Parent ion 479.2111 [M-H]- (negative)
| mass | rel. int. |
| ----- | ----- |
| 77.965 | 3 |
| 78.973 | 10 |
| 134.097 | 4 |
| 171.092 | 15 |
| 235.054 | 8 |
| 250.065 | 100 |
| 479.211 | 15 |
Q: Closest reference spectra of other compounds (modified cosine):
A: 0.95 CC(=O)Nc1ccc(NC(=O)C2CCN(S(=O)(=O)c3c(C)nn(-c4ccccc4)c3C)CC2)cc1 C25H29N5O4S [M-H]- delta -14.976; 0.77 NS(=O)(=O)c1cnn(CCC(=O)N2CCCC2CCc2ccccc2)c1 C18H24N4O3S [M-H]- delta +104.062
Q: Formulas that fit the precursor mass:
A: C19H35F3O10 (+0.3 ppm), C17H31F2N8O4P (+2.0 ppm), C26H32N4O3S (-2.4 ppm), C16H36N2O14 (+3.6 ppm), C34H28N2O (-3.7 ppm); 116 CHNOPSFCl formulas within 5 ppm
Q: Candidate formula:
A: C26H32N4O3S
Q: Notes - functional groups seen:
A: amide; sulfonamide; benzene ring; piperidine; pyrazole
Q: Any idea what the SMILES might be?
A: Cc1cc(C)c(NC(=O)C2CCN(S(=O)(=O)c3c(C)nn(-c4ccccc4)c3C)CC2)c(C)c1
Q: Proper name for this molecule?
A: 1-[(3,5-DIMETHYL-1-PHENYL-1H-PYRAZOL-4-YL)SULFONYL]-N-(2,4,6-TRIMETHYLPHENYL)PIPERIDINE-4-CARBOXAMIDE
Q: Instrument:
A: Orbitrap ID-X
Q: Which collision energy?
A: stepped or merged NCE 20/45/60
